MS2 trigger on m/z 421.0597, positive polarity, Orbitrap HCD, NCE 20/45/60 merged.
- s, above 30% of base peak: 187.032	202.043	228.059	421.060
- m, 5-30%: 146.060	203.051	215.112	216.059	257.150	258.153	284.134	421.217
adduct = [M+H]+
neutral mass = 420.0526
precursor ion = C18H15F2N4O2S2+
fragments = 228.059 C12H10N3S+; 216.059 C11H10N3S+; 202.043 C10H8N3S+
formula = C18H14F2N4O2S2
rdbe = 13
groups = sulfonamide; benzene ring; imidazole; aryl fluoride
name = 3,5-DIFLUORO-N-({2-METHYL-6-PHENYLIMIDAZO[2,1-B][1,3,4]THIADIAZOL-5-YL}METHYL)BENZENE-1-SULFONAMIDE
smiles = Cc1nn2c(CNS(=O)(=O)c3cc(F)cc(F)c3)c(-c3ccccc3)nc2s1
